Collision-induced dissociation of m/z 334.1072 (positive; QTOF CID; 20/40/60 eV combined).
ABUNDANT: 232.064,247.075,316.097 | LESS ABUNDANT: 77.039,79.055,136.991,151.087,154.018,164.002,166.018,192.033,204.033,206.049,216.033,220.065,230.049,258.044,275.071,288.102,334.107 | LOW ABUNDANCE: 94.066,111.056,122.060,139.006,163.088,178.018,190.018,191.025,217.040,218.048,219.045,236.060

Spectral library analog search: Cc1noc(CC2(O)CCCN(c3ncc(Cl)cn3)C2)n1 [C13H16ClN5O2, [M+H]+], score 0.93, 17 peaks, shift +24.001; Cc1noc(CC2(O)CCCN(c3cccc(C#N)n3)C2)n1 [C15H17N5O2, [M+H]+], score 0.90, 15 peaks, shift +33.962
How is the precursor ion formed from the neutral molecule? [M+H]+
Which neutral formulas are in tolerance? C15H16ClN5O2 (+2.0 ppm), C10H24NO7PS (-3.6 ppm), C12H20Cl2F3N3 (+3.9 ppm), C10H13F6N5O (-7.5 ppm); 72 CHNOPSFCl formulas within 10 ppm
Formula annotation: C15H16ClN5O2
Looking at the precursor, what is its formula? C15H17ClN5O2+
What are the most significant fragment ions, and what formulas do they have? 316.097 C15H15ClN5O+, 247.075 C12H12ClN4+, 232.064 C12H11ClN3+, 230.049 C12H9ClN3+, 216.033 C11H7ClN3+, 192.033 C9H7ClN3+, 166.018 C7H5ClN3+, 136.991 C6H2ClN2+
Which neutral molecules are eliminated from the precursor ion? H2O (water) to 316.097
Proposed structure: Cc1noc(CC2(O)CCCN(c3ccc(Cl)c(C#N)n3)C2)n1
